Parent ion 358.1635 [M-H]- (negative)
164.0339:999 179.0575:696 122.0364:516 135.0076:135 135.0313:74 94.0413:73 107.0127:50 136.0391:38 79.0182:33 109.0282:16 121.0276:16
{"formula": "C16H21N7O3", "fragments": "179.0575 C7H7N4O2-, 135.0313 C5H3N4O-, 122.0364 C5H4N3O-, 94.0413 C4H4N3-", "smiles": "CC(C)n1nccc1NC(=O)CCn1cnc2c1c(=O)n(C)c(=O)n2C", "instrument": "Bruker timsTOF Pro 2", "collision_energy": "60 eV", "ccs": "189.5"}
